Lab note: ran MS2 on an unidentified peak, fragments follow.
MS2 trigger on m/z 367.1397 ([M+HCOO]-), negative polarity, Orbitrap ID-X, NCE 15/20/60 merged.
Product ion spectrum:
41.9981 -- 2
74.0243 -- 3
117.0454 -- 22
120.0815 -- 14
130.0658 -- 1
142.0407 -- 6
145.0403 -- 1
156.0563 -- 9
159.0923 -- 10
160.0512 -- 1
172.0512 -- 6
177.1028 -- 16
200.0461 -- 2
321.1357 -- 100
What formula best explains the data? C18H18N4O2. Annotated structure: N(CC(=O)Nc1c(C)cccc1C)C(=O)c1ccc2[nH]ncc2c1.
